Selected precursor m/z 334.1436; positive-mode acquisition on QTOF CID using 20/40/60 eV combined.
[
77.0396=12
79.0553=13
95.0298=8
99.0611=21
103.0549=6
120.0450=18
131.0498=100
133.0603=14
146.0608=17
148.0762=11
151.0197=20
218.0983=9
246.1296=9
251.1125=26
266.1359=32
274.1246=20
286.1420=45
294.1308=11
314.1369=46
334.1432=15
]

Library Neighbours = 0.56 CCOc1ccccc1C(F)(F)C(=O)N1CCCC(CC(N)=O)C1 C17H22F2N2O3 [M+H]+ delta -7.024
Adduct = [M+H]+
Formula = C16H19F4NO2
Precursor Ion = C16H20F4NO2+
Smiles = CCOc1ccccc1C(F)(F)C(=O)NCC1CCC(F)(F)C1
